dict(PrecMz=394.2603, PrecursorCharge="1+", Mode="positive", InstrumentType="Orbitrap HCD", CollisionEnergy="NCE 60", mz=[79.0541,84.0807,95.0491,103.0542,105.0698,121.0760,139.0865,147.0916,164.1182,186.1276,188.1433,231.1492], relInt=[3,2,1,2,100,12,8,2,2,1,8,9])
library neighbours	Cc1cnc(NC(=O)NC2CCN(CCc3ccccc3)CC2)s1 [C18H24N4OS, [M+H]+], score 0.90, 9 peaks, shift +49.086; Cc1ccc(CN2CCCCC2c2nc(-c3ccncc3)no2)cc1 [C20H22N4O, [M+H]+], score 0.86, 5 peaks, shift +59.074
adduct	[M+H]+
formula	C23H31N5O
rdbe	11
smiles	O=C(NC1CCN(CCc2ccccc2)CC1)N1CCN(c2ccccn2)CC1
